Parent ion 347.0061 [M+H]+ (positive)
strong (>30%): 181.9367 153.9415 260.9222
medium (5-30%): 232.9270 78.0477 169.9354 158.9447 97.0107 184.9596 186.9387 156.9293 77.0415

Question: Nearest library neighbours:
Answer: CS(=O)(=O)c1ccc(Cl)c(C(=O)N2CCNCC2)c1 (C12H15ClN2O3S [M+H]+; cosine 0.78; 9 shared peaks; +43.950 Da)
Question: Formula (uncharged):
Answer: C12H15BrN2O3S
Question: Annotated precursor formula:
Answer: C12H16BrN2O3S+
Question: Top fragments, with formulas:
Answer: 260.9222 C8H6BrO3S+, 232.9270 C7H6BrO2S+, 184.9596 C7H6BrO+, 181.9367 C7H3BrO+, 153.9415 C6H3Br+
Question: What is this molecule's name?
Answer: 1-(2-bromo-5-methanesulfonylbenzoyl)piperazine
Question: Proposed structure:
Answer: CS(=O)(=O)c1ccc(Br)c(C(=O)N2CCNCC2)c1
Question: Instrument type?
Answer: Bruker timsTOF Pro 2
Question: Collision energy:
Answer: 60 eV
Question: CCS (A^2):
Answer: 195.4
